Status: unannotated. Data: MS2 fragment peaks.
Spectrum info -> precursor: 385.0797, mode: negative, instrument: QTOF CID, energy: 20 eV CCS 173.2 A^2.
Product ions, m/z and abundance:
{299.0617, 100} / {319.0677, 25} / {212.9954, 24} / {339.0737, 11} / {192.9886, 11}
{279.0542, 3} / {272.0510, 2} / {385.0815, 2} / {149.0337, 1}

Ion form [M+HCOO]-; neutral M computed as 385.0797 - 44.9982 = 340.0815.
Of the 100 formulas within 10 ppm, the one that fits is C11H15F3N4O3S (-0.6 ppm, RDBE 5).
Fragment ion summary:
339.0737 C11H14F3N4O3S-, loss of formic acid from the adduct (CH2O2)
319.0677 C11H13F2N4O3S-, loss of CH3FO2
299.0617 C11H12FN4O3S-, loss of CH4F2O2
192.9886 C5H3F2N2O2S-, loss of C7H13FN2O3
Solution: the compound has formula C11H15F3N4O3S and SMILES CCC1C(=O)NCCN1S(=O)(=O)c1cnn(CC(F)(F)F)c1.
